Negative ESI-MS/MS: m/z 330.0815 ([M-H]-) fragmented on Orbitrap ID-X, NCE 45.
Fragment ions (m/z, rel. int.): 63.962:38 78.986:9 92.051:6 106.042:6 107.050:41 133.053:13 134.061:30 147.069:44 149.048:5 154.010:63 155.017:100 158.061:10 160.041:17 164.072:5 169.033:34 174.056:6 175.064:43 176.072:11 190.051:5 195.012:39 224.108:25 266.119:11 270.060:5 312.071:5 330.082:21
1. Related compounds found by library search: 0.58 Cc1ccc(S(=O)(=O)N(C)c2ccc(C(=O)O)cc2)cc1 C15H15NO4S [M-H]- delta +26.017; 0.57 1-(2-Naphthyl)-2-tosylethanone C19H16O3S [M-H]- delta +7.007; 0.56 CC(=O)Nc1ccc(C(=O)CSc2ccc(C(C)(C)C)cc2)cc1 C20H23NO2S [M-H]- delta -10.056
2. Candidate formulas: C10H14F5N5S (-0.7 ppm), C17H17NO4S (+2.9 ppm), C15H19F2NOS2 (+3.5 ppm), C15H14FN5OS (-4.6 ppm); 32 CHNOPSFCl formulas within 5 ppm
3. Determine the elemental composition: C17H17NO4S
4. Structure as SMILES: CC(=O)Nc1ccc(C(=O)CS(=O)(=O)c2ccc(C)cc2)cc1
